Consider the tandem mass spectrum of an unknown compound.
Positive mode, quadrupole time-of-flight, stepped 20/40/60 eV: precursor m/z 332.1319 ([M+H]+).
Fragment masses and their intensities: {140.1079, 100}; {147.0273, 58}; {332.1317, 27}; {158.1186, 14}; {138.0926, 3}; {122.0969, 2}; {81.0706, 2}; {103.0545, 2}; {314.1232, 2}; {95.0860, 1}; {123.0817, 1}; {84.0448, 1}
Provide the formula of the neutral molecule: C18H21NO3S
Which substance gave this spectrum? 3-{1-[2-(1-benzothiophen-3-yl)acetyl]piperidin-2-yl}propanoic acid
Annotated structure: O=C(O)CCC1CCCCN1C(=O)Cc1csc2ccccc12
